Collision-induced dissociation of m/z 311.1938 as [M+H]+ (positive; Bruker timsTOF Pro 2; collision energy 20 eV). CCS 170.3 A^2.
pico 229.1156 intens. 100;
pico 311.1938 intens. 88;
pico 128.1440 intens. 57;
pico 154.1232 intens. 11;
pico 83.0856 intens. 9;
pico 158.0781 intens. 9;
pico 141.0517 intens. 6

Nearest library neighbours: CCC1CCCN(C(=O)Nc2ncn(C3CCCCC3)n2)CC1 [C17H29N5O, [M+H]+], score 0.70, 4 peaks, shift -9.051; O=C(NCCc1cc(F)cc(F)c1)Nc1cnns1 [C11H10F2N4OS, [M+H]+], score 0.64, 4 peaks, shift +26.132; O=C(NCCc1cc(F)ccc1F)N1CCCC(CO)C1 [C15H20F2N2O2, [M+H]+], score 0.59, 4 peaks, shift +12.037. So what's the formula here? C17H24F2N2O. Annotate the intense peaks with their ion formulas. 229.1156 C11H15F2N2O+, 158.0781 C8H10F2N+, 154.1232 C9H16NO+, 128.1440 C8H18N+, 83.0856 C6H11+. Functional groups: urea; benzene ring; aryl fluoride. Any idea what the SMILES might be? CCN(C(=O)NCCc1c(F)cccc1F)C1CCCCC1.
